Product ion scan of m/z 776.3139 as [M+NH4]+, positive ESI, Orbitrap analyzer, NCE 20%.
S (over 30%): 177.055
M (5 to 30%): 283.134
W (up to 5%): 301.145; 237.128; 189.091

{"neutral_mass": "758.2786", "diagnostic_ions": "177.055 = feruloyl acylium", "formula": "C38H46O16", "class": "Carbohydrates and carbohydrate conjugates", "smiles": "C1(c2ccoc2)CC2(C)C(CCC3C(OC(=O)C=Cc4ccc(OC5OC(CO)C(O)C(O)C5O)c(OC)c4)CC(OC(C)=O)C(OC(C)=O)C32)C(=O)O1"}
